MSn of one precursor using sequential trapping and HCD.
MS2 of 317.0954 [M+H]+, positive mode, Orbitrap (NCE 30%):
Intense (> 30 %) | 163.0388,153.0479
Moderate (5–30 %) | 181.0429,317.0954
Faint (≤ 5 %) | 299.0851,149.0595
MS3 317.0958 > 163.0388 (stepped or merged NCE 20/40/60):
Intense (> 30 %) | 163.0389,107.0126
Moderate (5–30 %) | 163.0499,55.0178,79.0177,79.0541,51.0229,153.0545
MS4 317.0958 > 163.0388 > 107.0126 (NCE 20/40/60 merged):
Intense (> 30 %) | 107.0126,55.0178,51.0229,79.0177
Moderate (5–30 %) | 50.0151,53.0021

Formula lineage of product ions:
C16H17N2O3S+ -(C7H10N2S)-> C9H7O3+ -(C3H4O)-> C6H3O2+
{"formula": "C16H16N2O3S", "smiles": "Cc1cc(C)nc(SCC(=O)c2ccc3c(c2)OCCO3)n1"}
